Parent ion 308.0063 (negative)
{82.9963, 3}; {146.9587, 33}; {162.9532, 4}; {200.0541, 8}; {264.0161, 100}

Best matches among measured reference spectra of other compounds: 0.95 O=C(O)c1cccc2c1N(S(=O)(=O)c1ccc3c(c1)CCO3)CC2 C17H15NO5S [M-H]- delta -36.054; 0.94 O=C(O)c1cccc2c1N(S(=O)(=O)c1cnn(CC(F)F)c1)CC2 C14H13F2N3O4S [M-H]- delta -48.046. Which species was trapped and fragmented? [M-H]-. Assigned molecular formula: C13H11NO4S2. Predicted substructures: carboxylic acid, aniline nitrogen, sulfonamide, benzene ring, thiophene. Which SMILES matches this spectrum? O=C(O)c1cccc2c1N(S(=O)(=O)c1ccsc1)CC2. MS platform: Bruker timsTOF Pro 2. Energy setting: 20 eV. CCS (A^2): 164.8.
